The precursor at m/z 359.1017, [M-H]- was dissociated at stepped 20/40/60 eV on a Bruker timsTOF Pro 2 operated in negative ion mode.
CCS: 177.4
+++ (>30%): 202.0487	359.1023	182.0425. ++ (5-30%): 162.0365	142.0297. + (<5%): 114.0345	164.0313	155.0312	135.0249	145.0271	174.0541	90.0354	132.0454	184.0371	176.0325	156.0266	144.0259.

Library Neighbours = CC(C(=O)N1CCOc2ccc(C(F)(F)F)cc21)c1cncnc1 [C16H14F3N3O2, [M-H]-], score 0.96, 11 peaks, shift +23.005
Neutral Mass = 360.1086
Candidate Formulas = C19H15F3N2O2 (+1.1 ppm), C14H13FN8O3 (-1.4 ppm), C12H22ClFN2O7 (-2.7 ppm), C14H16ClF3N6 (+3.5 ppm), C9H19F2N6O5P (-9.1 ppm); 111 CHNOPSFCl formulas within 10 ppm
Formula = C19H15F3N2O2
Fragments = 202.0487 C9H7F3NO-; 182.0425 C9H6F2NO-; 162.0365 C9H5FNO-
Rdbe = 12
Smiles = O=C(Cc1c[nH]c2ccccc12)N1CCOc2ccc(C(F)(F)F)cc21
